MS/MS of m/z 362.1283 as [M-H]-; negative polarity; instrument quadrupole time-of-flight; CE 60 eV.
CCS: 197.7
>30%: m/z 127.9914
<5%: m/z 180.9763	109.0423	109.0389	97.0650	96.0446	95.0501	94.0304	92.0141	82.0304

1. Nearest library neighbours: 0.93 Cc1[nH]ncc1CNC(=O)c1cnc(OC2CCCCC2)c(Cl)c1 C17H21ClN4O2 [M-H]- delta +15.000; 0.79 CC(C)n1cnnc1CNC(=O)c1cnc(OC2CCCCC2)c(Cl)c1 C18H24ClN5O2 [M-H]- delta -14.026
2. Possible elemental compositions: C18H22ClN3O3 (+1.7 ppm), C15H26Cl2F3NO (+3.4 ppm), C12H23ClN7O2P (+4.5 ppm); 86 CHNOPSFCl formulas within 10 ppm
3. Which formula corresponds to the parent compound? C18H22ClN3O3
4. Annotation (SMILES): Cc1noc(C)c1CNC(=O)c1cnc(OC2CCCCC2)c(Cl)c1
